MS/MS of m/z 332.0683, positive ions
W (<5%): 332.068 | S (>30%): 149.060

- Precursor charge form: [M+H]+
- From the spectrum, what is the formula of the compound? C13H12F3N3O2S
- Precursor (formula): C13H13F3N3O2S+
- For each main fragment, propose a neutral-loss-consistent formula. 149.060 C9H9O2+
- SMILES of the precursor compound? FC(F)(F)Cc1nnc(NCc2ccc3c(c2)OCCO3)s1
- Instrument: Bruker timsTOF Pro 2
- Collision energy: 20 eV
- CCS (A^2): 169.1
